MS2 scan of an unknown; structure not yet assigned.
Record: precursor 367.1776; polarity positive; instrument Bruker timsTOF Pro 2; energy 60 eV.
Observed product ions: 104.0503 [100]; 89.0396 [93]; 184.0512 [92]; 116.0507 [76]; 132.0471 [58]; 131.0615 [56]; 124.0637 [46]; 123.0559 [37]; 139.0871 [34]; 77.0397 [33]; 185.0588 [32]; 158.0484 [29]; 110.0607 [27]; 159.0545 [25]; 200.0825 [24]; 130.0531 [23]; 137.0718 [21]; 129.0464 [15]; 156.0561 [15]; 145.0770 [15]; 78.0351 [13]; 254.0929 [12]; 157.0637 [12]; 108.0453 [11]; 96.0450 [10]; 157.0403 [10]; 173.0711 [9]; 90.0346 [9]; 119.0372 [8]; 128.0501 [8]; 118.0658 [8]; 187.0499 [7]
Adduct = [M+H]+
Formula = C20H22N4O3
Name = 6-cyclopropyl-N-(3-methoxypyridin-2-yl)-N-methyl-3-propyl-[1,2]oxazolo[5,4-b]pyridine-4-carboxamide
Smiles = CCCc1noc2nc(C3CC3)cc(C(=O)N(C)c3ncccc3OC)c12
